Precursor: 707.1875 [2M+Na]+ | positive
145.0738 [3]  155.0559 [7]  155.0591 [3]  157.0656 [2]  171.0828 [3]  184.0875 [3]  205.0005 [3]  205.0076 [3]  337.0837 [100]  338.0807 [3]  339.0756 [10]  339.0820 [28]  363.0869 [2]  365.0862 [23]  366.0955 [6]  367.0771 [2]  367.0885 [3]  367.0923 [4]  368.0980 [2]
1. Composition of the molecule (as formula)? C16H15ClN6O
2. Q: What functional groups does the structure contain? amide, benzene ring, pyridine, aryl chloride
3. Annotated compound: 2-[5-(4-chlorophenyl)-2H-1,2,3,4-tetrazol-2-yl]-N-[(3-methylpyridin-2-yl)methyl]acetamide
4. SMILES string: Cc1cccnc1CNC(=O)Cn1nnc(-c2ccc(Cl)cc2)n1
5. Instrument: Bruker timsTOF Pro 2
6. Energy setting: 40 eV
7. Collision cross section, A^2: 260.7
